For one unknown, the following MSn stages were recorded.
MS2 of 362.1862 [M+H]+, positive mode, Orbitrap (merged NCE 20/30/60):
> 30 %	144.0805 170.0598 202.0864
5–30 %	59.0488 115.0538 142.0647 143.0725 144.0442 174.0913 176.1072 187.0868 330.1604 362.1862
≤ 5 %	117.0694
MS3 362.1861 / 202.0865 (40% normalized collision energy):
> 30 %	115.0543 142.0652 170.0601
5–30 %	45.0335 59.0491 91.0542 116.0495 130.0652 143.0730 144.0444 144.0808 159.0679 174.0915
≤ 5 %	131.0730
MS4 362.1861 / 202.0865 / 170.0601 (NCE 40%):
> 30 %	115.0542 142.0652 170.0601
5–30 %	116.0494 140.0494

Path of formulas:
C22H24N3O2+, minus C10H12N2 gives C12H12NO2+, minus CH4O gives C11H8NO+
1. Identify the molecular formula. C22H23N3O2
2. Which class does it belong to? Indoles and derivatives / Indolecarboxylic acids and derivatives
3. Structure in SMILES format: COCCn1c(C(=O)NCCc2c[nH]c3ccccc23)cc2ccccc21
